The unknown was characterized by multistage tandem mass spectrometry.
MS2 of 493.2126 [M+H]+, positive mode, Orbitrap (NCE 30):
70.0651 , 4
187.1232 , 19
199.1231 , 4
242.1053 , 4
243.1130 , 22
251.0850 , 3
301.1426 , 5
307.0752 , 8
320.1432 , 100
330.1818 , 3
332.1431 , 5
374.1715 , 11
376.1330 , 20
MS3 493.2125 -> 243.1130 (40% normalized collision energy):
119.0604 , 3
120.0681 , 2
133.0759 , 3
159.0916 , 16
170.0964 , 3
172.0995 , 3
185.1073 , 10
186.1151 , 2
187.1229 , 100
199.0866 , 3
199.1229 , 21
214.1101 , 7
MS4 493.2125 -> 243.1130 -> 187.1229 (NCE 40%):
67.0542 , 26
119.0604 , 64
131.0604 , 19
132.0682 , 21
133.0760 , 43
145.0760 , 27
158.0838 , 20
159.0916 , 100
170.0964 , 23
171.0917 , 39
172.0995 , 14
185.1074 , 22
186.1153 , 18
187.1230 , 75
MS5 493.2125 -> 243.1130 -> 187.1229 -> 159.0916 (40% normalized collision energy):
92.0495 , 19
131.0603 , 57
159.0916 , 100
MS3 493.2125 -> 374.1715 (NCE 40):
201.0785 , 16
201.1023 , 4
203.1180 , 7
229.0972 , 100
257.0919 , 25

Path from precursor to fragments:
C23H33N4O6S+ -(C9H18N2O4S)-> C14H15N2O2+ -(C2O2)-> C12H15N2+ -(C2H4)-> C10H11N2+
{"formula": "C23H32N4O6S", "smiles": "O=C(CN1C(=O)C2CCCCN2c2ccc(S(=O)(=O)N3CCCC3)cc21)NCC1COCCO1"}
